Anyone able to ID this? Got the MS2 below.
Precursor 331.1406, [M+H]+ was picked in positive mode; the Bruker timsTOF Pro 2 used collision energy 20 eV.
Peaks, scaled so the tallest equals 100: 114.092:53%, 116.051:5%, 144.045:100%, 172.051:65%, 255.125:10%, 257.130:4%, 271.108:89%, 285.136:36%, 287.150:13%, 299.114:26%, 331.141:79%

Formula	C16H18N4O4
Groups	carboxylic acid; amide; methoxy; benzene ring; pyrrolidine
Smiles	COCC1(C(=O)O)CCCN1C(=O)c1ccc(-n2ccnn2)cc1
